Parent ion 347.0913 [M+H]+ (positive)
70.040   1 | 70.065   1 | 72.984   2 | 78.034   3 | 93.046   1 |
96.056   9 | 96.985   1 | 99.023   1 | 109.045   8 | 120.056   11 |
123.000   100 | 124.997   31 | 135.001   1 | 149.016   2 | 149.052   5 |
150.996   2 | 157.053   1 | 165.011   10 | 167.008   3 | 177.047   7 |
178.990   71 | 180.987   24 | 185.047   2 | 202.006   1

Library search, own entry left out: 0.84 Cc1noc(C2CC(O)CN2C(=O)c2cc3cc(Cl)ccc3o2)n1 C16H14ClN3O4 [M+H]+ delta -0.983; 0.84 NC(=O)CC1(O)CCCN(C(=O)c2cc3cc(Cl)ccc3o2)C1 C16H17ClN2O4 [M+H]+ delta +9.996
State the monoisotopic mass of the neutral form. 346.0833
Formula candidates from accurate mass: C16H15ClN4O3 (+2.2 ppm), C11H20FO9P (+3.3 ppm), C9H9F3N10O2 (-6.3 ppm); 108 CHNOPSFCl formulas within 10 ppm
Provide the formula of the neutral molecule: C16H15ClN4O3
SMILES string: c12cc(Cl)ccc1oc(C(=O)N1CC(OC)CC1c1ncn[nH]1)c2
Which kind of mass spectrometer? Bruker timsTOF Pro 2
Which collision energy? 60 eV
CCS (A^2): 180.9
